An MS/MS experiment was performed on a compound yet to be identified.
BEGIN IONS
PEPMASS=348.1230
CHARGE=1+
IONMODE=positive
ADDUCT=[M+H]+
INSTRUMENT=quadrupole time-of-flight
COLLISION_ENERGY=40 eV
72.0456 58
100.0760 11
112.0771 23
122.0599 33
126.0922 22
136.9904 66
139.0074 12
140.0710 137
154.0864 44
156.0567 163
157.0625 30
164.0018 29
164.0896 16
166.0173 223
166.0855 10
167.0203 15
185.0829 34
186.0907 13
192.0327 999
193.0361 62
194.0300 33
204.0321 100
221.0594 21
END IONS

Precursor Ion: C16H19ClN5O2+
Formula: C16H18ClN5O2
Rdbe: 10
Smiles: CN(C)C(=O)C1CC(=O)N(C2CN(c3nccc(C#N)c3Cl)C2)C1
